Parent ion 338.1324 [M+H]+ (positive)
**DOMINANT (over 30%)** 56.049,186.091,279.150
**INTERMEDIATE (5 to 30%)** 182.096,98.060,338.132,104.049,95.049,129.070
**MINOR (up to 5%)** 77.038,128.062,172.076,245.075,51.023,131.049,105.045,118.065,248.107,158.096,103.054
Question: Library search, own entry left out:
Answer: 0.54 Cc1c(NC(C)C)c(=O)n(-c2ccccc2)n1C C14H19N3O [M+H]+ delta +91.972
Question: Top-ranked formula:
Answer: C19H19N3OS
Question: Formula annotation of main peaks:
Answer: 279.150 C18H19N2O+; 186.091 C12H12NO+; 104.049 C7H6N+; 98.060 C5H8NO+; 56.049 C3H6N+
Question: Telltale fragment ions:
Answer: 77.038 = phenyl
Question: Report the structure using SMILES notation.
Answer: CC1=C(C(=O)Nc2ccccc2)C(c2ccccc2)NC(=S)N1C
Question: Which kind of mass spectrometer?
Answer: Orbitrap ID-X, MSn scans merged into one pseudo-MS2
Question: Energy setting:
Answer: NCE 20/30/40/60 merged
